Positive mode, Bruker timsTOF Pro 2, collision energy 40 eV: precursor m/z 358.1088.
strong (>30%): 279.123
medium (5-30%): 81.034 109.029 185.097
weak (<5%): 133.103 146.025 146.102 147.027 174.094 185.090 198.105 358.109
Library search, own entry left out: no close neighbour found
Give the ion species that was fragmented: [M+Na]+
State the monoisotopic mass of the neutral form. 335.1191
Determine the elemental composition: C17H21NO4S
What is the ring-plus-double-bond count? 8
Output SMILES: c1(CC)ccc(C(C)NC(=O)c2ccc(CS(C)(=O)=O)o2)cc1
